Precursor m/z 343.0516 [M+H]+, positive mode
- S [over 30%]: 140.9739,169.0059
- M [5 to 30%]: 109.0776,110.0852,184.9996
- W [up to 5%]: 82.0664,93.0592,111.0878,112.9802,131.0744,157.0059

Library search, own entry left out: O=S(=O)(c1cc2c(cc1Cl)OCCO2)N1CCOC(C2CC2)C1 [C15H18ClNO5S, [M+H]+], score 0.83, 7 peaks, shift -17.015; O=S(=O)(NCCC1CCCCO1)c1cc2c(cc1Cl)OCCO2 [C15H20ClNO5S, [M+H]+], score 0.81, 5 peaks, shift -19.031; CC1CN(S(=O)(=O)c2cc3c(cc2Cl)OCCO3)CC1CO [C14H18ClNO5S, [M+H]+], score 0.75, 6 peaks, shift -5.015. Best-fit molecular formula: C14H15ClN2O4S. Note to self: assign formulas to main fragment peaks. 140.9739 C6H2ClO2+, 110.0852 C6H10N2+, 109.0776 C6H9N2+. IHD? 8. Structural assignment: CC1(C)CC1(C#N)NS(=O)(=O)c1cc2c(cc1Cl)OCCO2. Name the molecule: 7-chloro-N-(1-cyano-2,2-dimethylcyclopropyl)-2,3-dihydro-1,4-benzodioxine-6-sulfonamide. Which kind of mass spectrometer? Bruker timsTOF Pro 2. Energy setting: 40 eV. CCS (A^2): 250.6.
